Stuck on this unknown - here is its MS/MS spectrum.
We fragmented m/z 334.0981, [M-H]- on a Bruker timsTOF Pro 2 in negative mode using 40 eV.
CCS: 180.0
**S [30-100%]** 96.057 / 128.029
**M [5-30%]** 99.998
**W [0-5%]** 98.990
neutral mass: 335.1052
formula: C14H17N5O3S
rdbe: 9
smiles: CCn1cnnc1SCCC(=O)Nc1cccc([N+](=O)[O-])c1C
name: 3-[(4-ethyl-4H-1,2,4-triazol-3-yl)sulfanyl]-N-(2-methyl-3-nitrophenyl)propanamide
